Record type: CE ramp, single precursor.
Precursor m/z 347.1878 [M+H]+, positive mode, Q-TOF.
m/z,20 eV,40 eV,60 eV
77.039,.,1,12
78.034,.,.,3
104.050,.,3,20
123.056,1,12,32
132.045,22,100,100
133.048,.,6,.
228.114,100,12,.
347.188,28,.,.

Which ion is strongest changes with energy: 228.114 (C13H14N3O+) at the low end, 132.045 (C8H6NO+) at the high end.
Q: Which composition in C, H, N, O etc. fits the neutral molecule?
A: C21H22N4O
Q: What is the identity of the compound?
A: N-{2-[(2,3-dihydro-1H-indol-1-yl)methyl]phenyl}-1,3-dimethyl-1H-pyrazole-5-carboxamide
Q: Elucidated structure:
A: Cc1cc(C(=O)Nc2ccccc2CN2CCc3ccccc32)n(C)n1
